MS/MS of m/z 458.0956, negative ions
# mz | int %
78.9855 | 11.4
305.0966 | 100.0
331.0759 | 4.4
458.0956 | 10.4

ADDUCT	[M-H]-
CANDIDATE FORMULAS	C16H26FNO9S2 (-0.9 ppm), C15H27ClF4NO4PS (+1.2 ppm), C22H22ClN3O4S (+2.0 ppm); 170 CHNOPSFCl formulas within 5 ppm
FORMULA	C22H22ClN3O4S
FRAGMENTS	331.0759 C16H15N2O4S-; 305.0966 C15H17N2O3S-; 78.9855 CH3O2S-
SMILES	C1CCN(C(=O)Cn2cc(S(=O)(=O)CC(=O)Nc3cccc(Cl)c3)c3ccccc32)C1
INSTRUMENT	Orbitrap ID-X
COLLISION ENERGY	20% (normalized)
